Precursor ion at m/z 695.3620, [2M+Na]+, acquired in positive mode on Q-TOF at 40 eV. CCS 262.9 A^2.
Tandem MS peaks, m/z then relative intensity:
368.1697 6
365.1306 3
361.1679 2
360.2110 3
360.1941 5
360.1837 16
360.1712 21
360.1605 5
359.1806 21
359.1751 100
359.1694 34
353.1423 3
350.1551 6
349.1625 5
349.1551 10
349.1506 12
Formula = C18H25FN2O3
